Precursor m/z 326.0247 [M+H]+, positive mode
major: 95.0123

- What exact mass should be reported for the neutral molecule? 325.0176
- Possible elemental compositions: C14H12ClNO4S (-0.4 ppm), C8H11ClF3NO7 (-0.6 ppm), C12H6ClF2N5O2 (-1.2 ppm), C11H7N3O9 (-2.5 ppm); 44 CHNOPSFCl formulas within 5 ppm
- Deduce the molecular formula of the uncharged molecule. C14H12ClNO4S
- Formula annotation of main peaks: 95.0123 C5H3O2+
- Groups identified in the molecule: amide, sulfone, benzene ring, furan, aryl chloride
- Annotated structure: c1cc(Cl)ccc1S(=O)(=O)C1CN(C(=O)c2ccoc2)C1
- Instrument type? Orbitrap ID-X
- Collision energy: 60% (normalized)
